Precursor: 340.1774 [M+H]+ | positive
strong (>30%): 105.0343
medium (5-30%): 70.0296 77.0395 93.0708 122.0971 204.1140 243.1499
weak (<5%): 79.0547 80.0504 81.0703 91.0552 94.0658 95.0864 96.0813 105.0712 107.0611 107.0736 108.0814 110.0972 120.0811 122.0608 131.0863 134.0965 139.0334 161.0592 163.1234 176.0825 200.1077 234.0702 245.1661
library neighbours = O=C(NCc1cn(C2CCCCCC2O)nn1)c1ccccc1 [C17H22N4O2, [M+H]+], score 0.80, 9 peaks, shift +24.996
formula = C18H21N5O2
smiles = O=C(c1ccccc1)N1CCC2(CCN(C(=O)c3c[nH]nn3)CC2)C1
instrument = Bruker timsTOF Pro 2
collision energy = 40 eV
ccs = 179.7
